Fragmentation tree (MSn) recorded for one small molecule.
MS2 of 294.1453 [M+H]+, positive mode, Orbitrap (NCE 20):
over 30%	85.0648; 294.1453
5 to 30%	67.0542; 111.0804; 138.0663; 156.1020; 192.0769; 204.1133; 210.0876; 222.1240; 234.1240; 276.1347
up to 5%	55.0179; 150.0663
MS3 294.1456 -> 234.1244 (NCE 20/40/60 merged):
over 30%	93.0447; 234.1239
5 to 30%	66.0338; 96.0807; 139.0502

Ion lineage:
C14H20N3O4+ -(C2H4O2)-> C12H16N3O2+
Which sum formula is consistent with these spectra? C14H19N3O4. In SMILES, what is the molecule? Cc1cc(C(=O)N(CCC(=O)O)CC2CCCO2)ncn1.
